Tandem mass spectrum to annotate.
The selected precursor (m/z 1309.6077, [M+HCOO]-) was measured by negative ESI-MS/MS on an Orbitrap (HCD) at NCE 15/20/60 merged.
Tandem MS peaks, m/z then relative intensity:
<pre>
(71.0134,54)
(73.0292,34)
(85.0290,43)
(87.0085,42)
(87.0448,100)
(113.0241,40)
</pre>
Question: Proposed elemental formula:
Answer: C60H96O28
Question: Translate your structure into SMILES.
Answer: CC(=O)OC1C(OC(=O)C(C)C)C2(CO)C(CC1(C)C)C1=CCC3C4(C)CCC(OC5OC(C)C(OC6OC(C(=O)O)C(O)C(OC7OC(CO)C(O)C(O)C7OC7OC(CO)C(O)C(O)C7O)C6O)C(O)C5O)C(C)(C)C4CCC3(C)C1(C)C(O)C2O
